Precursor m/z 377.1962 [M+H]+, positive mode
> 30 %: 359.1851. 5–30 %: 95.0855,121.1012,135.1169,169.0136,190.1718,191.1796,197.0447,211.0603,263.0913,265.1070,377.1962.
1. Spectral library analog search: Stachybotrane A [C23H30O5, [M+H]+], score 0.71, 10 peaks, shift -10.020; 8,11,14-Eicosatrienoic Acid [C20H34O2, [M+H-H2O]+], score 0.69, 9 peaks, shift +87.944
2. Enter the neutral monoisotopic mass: 376.1886
3. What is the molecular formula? C21H28O6
4. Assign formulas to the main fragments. 359.1851 C21H27O5+; 263.0913 C14H15O5+; 191.1796 C14H23+; 190.1718 C14H22+; 121.1012 C9H13+
5. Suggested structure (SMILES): c1c(C(=O)O)oc2c(c1=O)CC1C(C)(CCC3C(C)(C)C(O)CCC13C)O2
6. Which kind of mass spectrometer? Orbitrap ID-X
7. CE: NCE 20
